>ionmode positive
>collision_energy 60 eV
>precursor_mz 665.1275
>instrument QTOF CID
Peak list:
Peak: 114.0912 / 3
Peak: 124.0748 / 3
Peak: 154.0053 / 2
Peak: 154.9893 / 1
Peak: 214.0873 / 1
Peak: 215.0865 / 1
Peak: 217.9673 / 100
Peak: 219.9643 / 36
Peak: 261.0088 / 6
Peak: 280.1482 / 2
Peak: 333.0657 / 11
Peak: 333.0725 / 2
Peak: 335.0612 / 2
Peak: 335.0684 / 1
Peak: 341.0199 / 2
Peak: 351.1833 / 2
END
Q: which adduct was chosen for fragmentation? [2M+H]+. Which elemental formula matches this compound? C13H17ClN2O4S. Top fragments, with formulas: 261.0088 C9H10ClN2O3S+, 217.9673 C7H5ClNO3S+, 124.0748 C7H10NO+, 114.0912 C6H12NO+. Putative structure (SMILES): CCC1COCCN1C(=O)c1ccc(S(N)(=O)=O)c(Cl)c1. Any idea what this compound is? 2-chloro-4-(3-ethylmorpholine-4-carbonyl)benzene-1-sulfonamide.
